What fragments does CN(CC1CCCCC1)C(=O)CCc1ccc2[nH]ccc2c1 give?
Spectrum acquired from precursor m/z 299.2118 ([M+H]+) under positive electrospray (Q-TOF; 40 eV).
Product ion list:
130.0658: 100 <C9H8N+>
128.1443: 10 <C8H18N+>
97.1020: 6 <C7H13+>
CCS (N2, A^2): 177.2
